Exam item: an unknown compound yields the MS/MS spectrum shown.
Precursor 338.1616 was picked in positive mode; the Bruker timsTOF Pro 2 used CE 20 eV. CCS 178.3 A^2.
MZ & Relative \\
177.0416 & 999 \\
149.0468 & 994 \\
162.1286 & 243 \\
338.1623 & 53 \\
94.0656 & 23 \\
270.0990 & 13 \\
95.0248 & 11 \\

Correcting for [M+H]+, the parent compound comes out at 338.1616 - 1.0073 = 337.1543 Da.
Mass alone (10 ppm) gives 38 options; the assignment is C18H19N5O2, error +1.3 ppm, RDBE 12.
Proposed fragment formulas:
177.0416 C7H5N4O2+, loss of C11H15N
162.1286 C11H16N+, loss of C7H4N4O2
149.0468 C6H5N4O+, loss of C12H15NO
Identified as c1nn(CC(=O)N(c2ccccc2)C2CCCC2)c(=O)c2ccnn12 (molecular formula C18H19N5O2).
